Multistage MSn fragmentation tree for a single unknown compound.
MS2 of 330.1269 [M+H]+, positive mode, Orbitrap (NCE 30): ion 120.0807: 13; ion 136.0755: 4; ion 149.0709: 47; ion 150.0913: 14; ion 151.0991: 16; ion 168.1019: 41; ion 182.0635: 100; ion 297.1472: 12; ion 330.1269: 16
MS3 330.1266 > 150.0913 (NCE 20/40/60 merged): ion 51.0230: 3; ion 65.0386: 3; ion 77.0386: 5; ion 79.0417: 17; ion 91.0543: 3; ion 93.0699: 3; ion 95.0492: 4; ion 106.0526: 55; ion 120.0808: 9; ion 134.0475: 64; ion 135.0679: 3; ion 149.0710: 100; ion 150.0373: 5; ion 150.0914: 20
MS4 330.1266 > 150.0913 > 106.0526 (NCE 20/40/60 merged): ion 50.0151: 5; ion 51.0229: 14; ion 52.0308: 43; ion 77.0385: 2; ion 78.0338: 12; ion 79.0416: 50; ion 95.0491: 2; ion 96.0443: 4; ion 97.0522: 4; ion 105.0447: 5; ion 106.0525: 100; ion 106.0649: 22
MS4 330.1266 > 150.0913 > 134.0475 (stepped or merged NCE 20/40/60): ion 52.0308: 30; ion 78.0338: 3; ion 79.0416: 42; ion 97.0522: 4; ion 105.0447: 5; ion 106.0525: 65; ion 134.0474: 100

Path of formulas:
C17H20N3O2S+ -(C8H8N2OS)-> C9H12NO+
Deduce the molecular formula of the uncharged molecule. C17H19N3O2S. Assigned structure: COc1ccc2nc(SCc3ncc(C)c(OC)c3C)[nH]c2c1. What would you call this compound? Ufiprazole.
